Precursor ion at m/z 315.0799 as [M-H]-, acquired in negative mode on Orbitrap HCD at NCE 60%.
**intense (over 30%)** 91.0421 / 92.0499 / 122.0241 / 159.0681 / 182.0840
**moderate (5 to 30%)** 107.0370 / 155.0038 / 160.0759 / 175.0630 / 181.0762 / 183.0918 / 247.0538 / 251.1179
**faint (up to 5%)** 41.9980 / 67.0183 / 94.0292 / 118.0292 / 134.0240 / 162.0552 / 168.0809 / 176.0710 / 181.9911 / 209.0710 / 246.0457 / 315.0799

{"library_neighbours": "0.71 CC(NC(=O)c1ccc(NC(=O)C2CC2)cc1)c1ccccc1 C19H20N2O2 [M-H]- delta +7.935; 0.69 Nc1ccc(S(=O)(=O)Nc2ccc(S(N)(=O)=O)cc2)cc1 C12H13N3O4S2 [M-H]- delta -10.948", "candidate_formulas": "C10H17N6O2PS (+0.1 ppm), C8H20N4O5S2 (-1.1 ppm), C16H16N2O3S (-3.1 ppm); 32 CHNOPSFCl formulas within 5 ppm", "formula": "C16H16N2O3S", "fragments": "160.0759 C10H10NO-; 159.0681 C10H9NO-; 155.0038 C6H5NO2S-; 92.0499 C6H6N-; 91.0421 C6H5N-", "groups": "amide; aniline nitrogen; sulfonamide; benzene ring", "smiles": "O=C(Nc1ccc(S(=O)(=O)Nc2ccccc2)cc1)C1CC1"}
